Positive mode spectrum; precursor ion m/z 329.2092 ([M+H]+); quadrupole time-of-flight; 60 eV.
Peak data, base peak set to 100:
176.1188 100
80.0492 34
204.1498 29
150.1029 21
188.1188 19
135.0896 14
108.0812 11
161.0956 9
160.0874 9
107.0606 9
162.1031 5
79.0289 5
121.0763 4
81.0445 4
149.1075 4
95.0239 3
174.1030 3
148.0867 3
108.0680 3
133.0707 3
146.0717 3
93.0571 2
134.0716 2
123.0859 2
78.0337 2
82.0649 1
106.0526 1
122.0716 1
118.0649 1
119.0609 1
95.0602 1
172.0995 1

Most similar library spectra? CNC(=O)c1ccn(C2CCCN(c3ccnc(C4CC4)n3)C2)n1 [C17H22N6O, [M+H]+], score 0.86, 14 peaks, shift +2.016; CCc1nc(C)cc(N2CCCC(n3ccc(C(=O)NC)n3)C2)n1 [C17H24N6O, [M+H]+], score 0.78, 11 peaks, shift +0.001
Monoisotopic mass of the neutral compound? 328.2012
Which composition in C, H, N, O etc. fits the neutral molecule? C17H24N6O
Peak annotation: 204.1498 C12H18N3+, 188.1188 C11H14N3+, 176.1188 C10H14N3+, 162.1031 C9H12N3+, 160.0874 C9H10N3+, 150.1029 C8H12N3+, 107.0606 C6H7N2+, 80.0492 C5H6N+
Candidate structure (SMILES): CNC(=O)c1ccn(C2CCCN(c3ccnc(C(C)C)n3)C2)n1
